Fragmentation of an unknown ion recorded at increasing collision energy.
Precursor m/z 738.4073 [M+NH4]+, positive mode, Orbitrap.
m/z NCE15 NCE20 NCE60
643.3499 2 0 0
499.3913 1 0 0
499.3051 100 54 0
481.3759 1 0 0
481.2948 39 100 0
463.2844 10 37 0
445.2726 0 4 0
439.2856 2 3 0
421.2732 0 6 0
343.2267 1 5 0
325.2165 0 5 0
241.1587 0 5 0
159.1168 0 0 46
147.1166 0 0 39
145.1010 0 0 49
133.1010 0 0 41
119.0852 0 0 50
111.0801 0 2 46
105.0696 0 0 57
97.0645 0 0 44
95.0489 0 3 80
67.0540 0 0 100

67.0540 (C5H7+) becomes the base peak at high energy, while 499.3051 (C30H43O6+) holds that role at low energy.
FORMULA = C38H56O13
CLASS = Lipids and lipid-like molecules > Steroids and steroid derivatives > Steroidal glycosides
NP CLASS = Terpenoids > Triterpenoids > Cucurbitane triterpenoids
SMILES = CC(=O)OC(C)(C)C=CC(=O)C(C)(O)C1C(O)CC2(C)C3CC=C4C(CC(OC5OC(CO)C(O)C(O)C5O)C(=O)C4(C)C)C3(C)C(=O)CC12C
NAME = Arvenin I
